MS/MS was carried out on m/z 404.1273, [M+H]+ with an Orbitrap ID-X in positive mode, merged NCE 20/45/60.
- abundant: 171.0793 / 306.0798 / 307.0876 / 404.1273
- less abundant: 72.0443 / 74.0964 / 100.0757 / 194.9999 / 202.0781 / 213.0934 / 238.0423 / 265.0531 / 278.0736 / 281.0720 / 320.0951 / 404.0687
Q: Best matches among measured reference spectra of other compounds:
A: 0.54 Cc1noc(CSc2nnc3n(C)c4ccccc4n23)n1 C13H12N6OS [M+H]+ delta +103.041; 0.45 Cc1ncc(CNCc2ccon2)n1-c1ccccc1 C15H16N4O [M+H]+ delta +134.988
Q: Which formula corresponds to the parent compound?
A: C22H18ClN5O
Q: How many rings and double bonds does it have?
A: 16
Q: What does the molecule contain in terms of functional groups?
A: benzene ring; aryl chloride
Q: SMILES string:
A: Cc1nnc(CC2C=C(c3ccc(Cl)cc3)c3ccccc3-n3c(C)nnc32)o1
Q: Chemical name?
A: BET-BAY 002
